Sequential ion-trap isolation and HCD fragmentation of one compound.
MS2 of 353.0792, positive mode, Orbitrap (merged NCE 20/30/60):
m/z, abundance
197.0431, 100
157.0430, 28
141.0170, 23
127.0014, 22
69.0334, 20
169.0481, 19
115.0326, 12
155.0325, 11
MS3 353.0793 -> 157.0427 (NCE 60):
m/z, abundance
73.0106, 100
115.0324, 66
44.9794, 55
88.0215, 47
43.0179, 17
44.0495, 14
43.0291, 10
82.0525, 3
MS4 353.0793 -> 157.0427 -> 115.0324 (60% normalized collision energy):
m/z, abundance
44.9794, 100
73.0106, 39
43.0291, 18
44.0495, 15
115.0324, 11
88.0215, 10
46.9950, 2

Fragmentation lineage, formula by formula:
C16H18FN2O2S2+ -(C10H9FOS)-> C6H9N2OS+ -(C2H2O)-> C4H7N2S+
1. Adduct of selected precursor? [M+H]+
2. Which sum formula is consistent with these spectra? C16H17FN2O2S2
3. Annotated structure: CC(=O)c1sc(NC(=O)CCCSc2ccc(F)cc2)nc1C
